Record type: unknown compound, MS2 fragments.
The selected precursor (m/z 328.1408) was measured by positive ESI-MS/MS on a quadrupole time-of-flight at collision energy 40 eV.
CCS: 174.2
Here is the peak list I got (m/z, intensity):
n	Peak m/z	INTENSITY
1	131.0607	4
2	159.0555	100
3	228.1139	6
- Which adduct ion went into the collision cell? [M+H]+
- Annotated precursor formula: C16H18N5O3+
- Formula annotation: C16H17N5O3
- What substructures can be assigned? amide; pyridine; pyrazole
- Putative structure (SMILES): Cc1ccn2ncc(C(=O)NC3COCC3Oc3cn[nH]c3)c2c1
